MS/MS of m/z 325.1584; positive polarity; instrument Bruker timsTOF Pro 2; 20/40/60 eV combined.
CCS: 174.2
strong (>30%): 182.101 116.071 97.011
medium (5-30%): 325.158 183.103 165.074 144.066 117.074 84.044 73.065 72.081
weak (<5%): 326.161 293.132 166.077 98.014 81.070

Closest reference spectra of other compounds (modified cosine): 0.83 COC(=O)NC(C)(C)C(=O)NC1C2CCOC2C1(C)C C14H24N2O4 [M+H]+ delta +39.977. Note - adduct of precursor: [M+H]+. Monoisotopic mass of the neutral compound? 324.1508. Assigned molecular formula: C16H24N2O3S. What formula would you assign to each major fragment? 182.101 C10H16NS+, 165.074 C10H13S+, 116.071 C5H10NO2+, 97.011 C5H5S+, 72.081 C4H10N+. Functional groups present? amide; methoxy; carbamate; thiophene. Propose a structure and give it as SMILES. COC(=O)NC(C)(C)C(=O)NCC1(c2cccs2)CCCC1.
